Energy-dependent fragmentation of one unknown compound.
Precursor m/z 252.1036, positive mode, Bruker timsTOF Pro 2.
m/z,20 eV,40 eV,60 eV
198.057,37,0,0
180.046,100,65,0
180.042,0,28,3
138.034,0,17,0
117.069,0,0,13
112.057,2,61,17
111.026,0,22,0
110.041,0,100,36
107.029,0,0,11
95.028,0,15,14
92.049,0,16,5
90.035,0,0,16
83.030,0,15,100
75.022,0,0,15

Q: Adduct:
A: [M+H]+
Q: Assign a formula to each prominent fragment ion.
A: 198.057 C9H9FNO3+; 180.046 C9H7FNO2+; 112.057 C6H7FN+; 111.026 C6H4FO+; 110.041 C6H5FN+; 107.029 C7H4F+; 95.028 C6H4F+; 92.049 C6H6N+
Q: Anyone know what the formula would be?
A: C13H14FNO3
Q: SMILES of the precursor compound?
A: c1(F)ccc(NC(C)=O)cc1C(=O)OCC1CC1
